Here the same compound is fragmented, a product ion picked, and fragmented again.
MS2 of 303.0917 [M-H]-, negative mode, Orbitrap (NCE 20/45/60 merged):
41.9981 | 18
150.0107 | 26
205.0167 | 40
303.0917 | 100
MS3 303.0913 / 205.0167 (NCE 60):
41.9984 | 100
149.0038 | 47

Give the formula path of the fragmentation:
C16H16ClN2O2-, minus C6H10O gives C10H6ClN2O-
Formula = C16H17ClN2O2
Smiles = C1(C2CN(C(=O)c3cc4ccc(Cl)cc4[nH]3)C2)CCOC1
